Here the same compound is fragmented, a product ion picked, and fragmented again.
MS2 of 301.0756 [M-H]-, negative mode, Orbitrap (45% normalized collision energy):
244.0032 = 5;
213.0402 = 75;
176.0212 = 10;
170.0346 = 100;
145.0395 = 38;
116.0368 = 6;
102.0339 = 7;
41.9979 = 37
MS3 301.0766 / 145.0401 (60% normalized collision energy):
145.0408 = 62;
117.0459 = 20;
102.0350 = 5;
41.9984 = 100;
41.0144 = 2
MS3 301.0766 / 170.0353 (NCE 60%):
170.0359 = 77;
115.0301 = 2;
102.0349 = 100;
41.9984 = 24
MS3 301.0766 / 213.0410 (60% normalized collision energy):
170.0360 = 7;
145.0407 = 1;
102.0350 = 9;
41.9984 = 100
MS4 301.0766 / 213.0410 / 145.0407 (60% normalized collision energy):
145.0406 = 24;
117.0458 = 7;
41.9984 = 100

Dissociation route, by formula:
C14H13N4O2S-, minus C4H8S gives C10H5N4O2-
{"formula": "C14H14N4O2S", "smiles": "CCCCSc1nc(=O)c2nc3ccccc3c(=O)n2[nH]1"}
